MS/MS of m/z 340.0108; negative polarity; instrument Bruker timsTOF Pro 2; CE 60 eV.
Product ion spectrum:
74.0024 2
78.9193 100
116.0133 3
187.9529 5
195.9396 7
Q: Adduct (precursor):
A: [M-H]-
Q: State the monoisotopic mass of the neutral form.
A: 341.0175
Q: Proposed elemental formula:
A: C13H13BrFN3O2
Q: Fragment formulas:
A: 195.9396 C7H3BrNO-, 187.9529 C6H4BrFN-, 116.0133 C7H2NO-, 78.9193 Br-
Q: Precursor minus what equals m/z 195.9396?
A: C6H9FN2O
Q: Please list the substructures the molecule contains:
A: amide, nitrile, benzene ring, aryl fluoride, aryl bromide
Q: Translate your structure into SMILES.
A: CC(CC#N)N(C)C(=O)C(=O)Nc1cc(Br)ccc1F
